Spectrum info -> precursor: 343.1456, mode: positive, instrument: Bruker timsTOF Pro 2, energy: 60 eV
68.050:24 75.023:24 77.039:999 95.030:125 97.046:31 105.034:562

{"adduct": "[M+H]+", "candidate_formulas": "C19H19FN2O3 (+1.0 ppm), C11H20F6N2O3 (+1.5 ppm), C16H26ClF3S (-3.7 ppm), C14H25F3N2S2 (-8.2 ppm), C9H23ClN8O2S (+8.8 ppm); 63 CHNOPSFCl formulas within 10 ppm", "formula": "C19H19FN2O3", "fragments": "105.034 C7H5O+; 95.030 C6H4F+; 77.039 C6H5+", "diagnostic_ions": "105.034 = benzoyl; 77.039 = phenyl", "smiles": "c1cccc(C(=O)N2CCN(C(=O)COc3ccc(F)cc3)CC2)c1"}
